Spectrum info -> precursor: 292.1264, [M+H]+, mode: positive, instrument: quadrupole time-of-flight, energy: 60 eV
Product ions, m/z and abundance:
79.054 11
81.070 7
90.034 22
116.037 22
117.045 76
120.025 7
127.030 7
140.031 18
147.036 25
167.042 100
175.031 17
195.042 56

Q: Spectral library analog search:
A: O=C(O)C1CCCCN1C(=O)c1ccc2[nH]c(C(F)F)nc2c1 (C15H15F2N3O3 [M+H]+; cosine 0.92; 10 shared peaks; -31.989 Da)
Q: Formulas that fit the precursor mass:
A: C15H15F2N3O (+2.8 ppm), C18H14FN3 (+6.7 ppm), C10H21F3NO3P (-6.8 ppm), C10H18FN5O2S (+8.9 ppm); 24 CHNOPSFCl formulas within 10 ppm
Q: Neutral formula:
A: C15H15F2N3O
Q: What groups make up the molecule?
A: amide, benzene ring, pyrrolidine, imidazole
Q: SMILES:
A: c1c(C(=O)N2CC3CCC3C2)ccc2[nH]c(C(F)F)nc12
Q: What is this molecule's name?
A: 5-[(1R,5S)-3-azabicyclo[3.2.0]heptane-3-carbonyl]-2-(difluoromethyl)-1H-1,3-benzodiazole
